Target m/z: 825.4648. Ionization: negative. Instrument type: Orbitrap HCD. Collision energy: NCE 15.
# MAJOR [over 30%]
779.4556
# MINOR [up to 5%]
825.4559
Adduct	[M+HCOO]-
Neutral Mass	780.4660
Fragments	779.4556 C42H67O13-
Neutral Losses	CH2O2 (formic acid from the adduct) to 779.4556
Formula	C42H68O13
Rdbe	9
Groups	alcohol, glycoside
Smiles	CC1OC(OC2CCC3(C)C(CCC4(C)C3C=CC35OCC6(CCC(C)(C)CC63)C(O)CC45C)C2(C)CO)C(O)C(OC2OC(CO)C(O)C(O)C2O)C1O
Reported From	Bupleurum falcatum, Bupleurum chinense, Bupleurum marginatum, among others
